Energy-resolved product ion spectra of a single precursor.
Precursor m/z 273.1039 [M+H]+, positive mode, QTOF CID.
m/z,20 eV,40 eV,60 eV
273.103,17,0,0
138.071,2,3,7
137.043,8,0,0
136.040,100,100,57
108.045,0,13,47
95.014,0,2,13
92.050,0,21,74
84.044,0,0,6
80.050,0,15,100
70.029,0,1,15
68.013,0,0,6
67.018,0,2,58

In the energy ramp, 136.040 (C7H6NO2+) starts as the base peak and 80.050 (C5H6N+) ends as it.
fragments: 136.040 C7H6NO2+, 108.045 C6H6NO+, 92.050 C6H6N+, 80.050 C5H6N+, 70.029 C3H4NO+
formula: C15H13FN2O2
smiles: c1c(C)[nH]cc(C(=O)N2CCc3ccc(F)cc32)c1=O
name: 5-(6-fluoro-2,3-dihydro-1H-indole-1-carbonyl)-2-methyl-1,4-dihydropyridin-4-one
